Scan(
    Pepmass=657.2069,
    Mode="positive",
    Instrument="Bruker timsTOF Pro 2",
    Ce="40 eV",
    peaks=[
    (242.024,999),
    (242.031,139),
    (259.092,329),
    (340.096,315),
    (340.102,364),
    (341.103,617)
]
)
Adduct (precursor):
[2M+Na]+
Exact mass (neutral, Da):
317.1100
What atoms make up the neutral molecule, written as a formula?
C12H14F3N5O2
